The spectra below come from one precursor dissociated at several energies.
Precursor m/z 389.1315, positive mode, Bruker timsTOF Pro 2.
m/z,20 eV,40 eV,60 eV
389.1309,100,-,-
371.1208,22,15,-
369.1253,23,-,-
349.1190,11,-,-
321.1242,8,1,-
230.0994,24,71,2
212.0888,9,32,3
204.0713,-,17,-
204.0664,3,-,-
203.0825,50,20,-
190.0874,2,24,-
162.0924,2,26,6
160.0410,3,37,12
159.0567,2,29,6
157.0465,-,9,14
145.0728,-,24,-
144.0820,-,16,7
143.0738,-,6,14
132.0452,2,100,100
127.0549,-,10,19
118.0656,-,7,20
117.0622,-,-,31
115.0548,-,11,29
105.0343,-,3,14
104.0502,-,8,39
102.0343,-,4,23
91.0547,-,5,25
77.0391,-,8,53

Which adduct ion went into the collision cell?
[M+H]+
Major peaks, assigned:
371.1208 C20H17F2N2O3+; 369.1253 C20H18FN2O4+; 349.1190 C20H17N2O4+; 230.0994 C11H14F2NO2+; 212.0888 C11H12F2NO+; 157.0465 C8H7F2O+; 127.0549 C7H8FO+; 118.0656 C8H8N+
Suggest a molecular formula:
C20H18F2N2O4
Structural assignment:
O=C(Cc1noc2ccccc12)N1CCOC(c2cccc(OC(F)F)c2)C1
